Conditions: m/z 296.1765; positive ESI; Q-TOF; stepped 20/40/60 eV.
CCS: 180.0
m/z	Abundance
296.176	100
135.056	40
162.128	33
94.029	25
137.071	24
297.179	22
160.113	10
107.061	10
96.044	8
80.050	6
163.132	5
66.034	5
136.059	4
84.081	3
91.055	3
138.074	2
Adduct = [M+H]+
Formula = C18H21N3O
Fragments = 162.128 C11H16N+, 160.113 C11H14N+, 137.071 C7H9N2O+, 135.056 C7H7N2O+, 107.061 C6H7N2+, 96.044 C5H6NO+, 80.050 C5H6N+, 66.034 C4H4N+
Smiles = Cc1ncc(C(=O)N2CCC(c3ccccc3)CC2)c(C)n1
Name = 2,4-dimethyl-5-(4-phenylpiperidine-1-carbonyl)pyrimidine
